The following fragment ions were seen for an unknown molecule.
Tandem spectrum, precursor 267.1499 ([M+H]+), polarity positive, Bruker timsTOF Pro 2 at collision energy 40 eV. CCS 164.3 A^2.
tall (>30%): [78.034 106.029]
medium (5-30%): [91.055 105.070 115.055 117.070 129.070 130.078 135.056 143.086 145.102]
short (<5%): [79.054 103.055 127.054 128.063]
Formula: C17H18N2O
In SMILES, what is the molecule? Cc1ccccc1C1CCN(C(=O)c2ccccn2)C1
Name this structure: 2-[3-(2-methylphenyl)pyrrolidine-1-carbonyl]pyridine
